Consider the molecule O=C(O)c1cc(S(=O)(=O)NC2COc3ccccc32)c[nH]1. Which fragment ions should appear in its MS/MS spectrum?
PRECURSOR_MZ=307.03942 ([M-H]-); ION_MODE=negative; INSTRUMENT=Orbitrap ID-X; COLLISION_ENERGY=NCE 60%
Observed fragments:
63.96196 28
66.03442 100
77.96504 24
81.02151 11
93.03410 11
118.02941 18
120.04501 14
128.98857 4
